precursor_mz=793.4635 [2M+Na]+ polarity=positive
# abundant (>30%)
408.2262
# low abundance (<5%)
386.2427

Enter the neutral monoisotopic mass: 385.2365. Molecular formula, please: C22H31N3O3. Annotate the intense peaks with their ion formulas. 408.2262 C22H31N3NaO3+. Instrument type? Bruker timsTOF Pro 2. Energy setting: 20 eV. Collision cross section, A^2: 277.3.
